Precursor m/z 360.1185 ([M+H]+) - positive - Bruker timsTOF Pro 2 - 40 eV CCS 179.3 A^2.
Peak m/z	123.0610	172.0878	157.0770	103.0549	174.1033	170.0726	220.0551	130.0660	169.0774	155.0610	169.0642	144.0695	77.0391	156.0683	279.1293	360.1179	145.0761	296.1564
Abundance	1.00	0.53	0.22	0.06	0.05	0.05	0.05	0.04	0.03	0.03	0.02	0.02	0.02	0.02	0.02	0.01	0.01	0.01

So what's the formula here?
C18H18FN3O2S
MS2 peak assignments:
123.0610 C8H8F+
Proposed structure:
Fc1cc(C)ccc1CS(=O)(=O)NCc1ccccc1-n1ccnc1
Compound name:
1-(2-fluoro-4-methylphenyl)-N-{[2-(1H-imidazol-1-yl)phenyl]methyl}methanesulfonamide
